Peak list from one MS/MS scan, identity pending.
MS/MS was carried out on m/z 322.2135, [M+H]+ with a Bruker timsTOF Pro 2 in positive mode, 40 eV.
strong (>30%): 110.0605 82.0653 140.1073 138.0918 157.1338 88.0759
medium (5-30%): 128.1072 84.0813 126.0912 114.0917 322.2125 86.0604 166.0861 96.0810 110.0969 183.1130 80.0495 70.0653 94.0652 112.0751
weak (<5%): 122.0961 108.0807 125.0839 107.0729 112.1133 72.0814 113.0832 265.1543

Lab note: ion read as [M+H]+, so M = 322.2135 - 1.0073 = 321.2062 Da.
Of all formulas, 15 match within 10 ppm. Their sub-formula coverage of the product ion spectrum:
C10H27N9OS +0.9 ppm, 100%
C17H27N3O3 +3.1 ppm, 100%
C11H28N7O2P +6.3 ppm, 99%
C12H25F2N7O -8.2 ppm, 100%
Equal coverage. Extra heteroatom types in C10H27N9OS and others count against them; C17H27N3O3 stands (+3.1 ppm, RDBE 6).
Explaining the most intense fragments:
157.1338 C8H17N2O+, loss of C9H11NO2
140.1073 C8H14NO+, loss of C9H14N2O2
138.0918 C8H12NO+, loss of C9H16N2O2
110.0605 C6H8NO+, loss of C11H20N2O2
82.0653 C5H8N+, loss of C12H20N2O3
Give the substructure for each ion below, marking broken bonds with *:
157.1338 *N1CCC2OCCN(C)C2C1
140.1073 *Cc1c(CC)noc1CC
138.0918 *Cc1c(CC)noc1CC
Formula C17H27N3O3 - structure C(C)c1onc(CC)c1CC(=O)N1CCC2OCCN(C)C2C1.
